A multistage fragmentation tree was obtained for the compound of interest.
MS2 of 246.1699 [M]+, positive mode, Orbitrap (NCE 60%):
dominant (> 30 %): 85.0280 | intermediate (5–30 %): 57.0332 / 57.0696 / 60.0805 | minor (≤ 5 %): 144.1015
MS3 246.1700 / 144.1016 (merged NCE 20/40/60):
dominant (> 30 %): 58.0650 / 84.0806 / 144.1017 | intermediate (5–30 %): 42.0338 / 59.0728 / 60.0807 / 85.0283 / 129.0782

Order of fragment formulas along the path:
C12H24NO4+, minus C5H10O2 gives C7H14NO2+
{"formula": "C12H24NO4+", "class": "Organonitrogen compounds / Quaternary ammonium salts", "np_class": "Fatty acids / Fatty esters / Fatty acyl carnitines", "smiles": "CC(C)CC(=O)OC(CC(=O)O)C[N+](C)(C)C", "name": "isovaleryl-l-carnitine", "reported_from": "Panax ginseng"}
